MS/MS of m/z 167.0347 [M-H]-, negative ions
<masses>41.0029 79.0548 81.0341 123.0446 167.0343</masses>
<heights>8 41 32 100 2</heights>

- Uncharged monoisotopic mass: 168.0423
- MolecularFormula: C8H8O4
- Key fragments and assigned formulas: 123.0446 C7H7O2-, 81.0341 C5H5O-, 79.0548 C6H7-
- Losses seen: CO2 (carbon dioxide) to 123.0446
- Degrees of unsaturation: 5
- Based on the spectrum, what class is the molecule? Carboxylic acids and derivatives
- What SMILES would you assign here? Cc1cc(=O)oc(C)c1C(=O)O
- Instrument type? Orbitrap ID-X
- Which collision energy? 20% (normalized)
